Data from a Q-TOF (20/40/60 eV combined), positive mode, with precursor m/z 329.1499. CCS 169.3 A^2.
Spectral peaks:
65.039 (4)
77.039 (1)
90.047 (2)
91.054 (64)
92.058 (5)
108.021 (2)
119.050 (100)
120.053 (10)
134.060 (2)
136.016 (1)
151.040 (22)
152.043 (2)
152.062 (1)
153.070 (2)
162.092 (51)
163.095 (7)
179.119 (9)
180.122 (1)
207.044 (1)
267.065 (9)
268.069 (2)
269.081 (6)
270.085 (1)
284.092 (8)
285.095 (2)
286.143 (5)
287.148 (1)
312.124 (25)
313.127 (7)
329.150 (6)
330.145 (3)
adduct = [M+H]+
fragments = 312.124 C18H18NO4+, 284.092 C16H14NO4+, 269.081 C16H13O4+, 267.065 C16H11O4+, 162.092 C10H12NO+, 151.040 C8H7O3+, 119.050 C8H7O+, 91.054 C7H7+
diagnostic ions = 91.054 = benzyl/tropylium
formula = C18H20N2O4
rdbe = 10
smiles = c1ccc(COc2c(OC)cccc2C(N)=O)cc1C(=O)N(C)C
